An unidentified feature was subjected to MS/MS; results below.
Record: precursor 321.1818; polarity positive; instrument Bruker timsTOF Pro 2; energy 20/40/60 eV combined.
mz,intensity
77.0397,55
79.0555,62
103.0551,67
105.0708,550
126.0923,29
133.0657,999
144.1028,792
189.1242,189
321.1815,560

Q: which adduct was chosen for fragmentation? [M+H]+
Q: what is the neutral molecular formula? C17H24N2O4
Annotated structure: CC(C(=O)NC1CCOc2ccccc21)N1CC(O)CC1CO
